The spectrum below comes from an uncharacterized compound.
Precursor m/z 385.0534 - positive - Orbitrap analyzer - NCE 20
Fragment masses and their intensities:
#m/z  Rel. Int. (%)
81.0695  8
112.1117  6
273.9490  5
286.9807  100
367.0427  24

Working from [M+H]+: M = 385.0534 - 1.0073 = 384.0461 Da.
Taking C17H18Cl2N2O2S from the 109 candidates at 5 ppm (-1.3 ppm error, RDBE 9).
Peak-by-peak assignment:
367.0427 C17H17Cl2N2OS+, loss of water (H2O)
286.9807 C11H9Cl2N2OS+, loss of C6H10O
112.1117 C7H14N+, loss of C10H5Cl2NO2S
81.0695 C6H9+, loss of C11H10Cl2N2O2S
Assign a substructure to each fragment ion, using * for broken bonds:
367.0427 *C1(CN(C)C(=O)c2csc(-c3ccc(Cl)cc3Cl)n2)CCCC1
286.9807 *N(C)C(=O)c1csc(-c2ccc(Cl)cc2Cl)n1
112.1117 *N(C)CC1(*)CCCC1
81.0695 *CC1(*)CCCC1
These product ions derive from CN(CC1(O)CCCC1)C(=O)c1csc(-c2ccc(Cl)cc2Cl)n1, molecular formula C17H18Cl2N2O2S.
